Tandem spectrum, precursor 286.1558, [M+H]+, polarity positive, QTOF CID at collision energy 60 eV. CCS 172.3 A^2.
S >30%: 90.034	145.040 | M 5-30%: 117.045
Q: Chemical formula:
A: C16H19N3O2
Q: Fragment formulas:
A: 145.040 C8H5N2O+; 117.045 C7H5N2+
Q: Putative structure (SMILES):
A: O=C(NC1CCCCCC1)c1nc2ccccc2c(=O)[nH]1
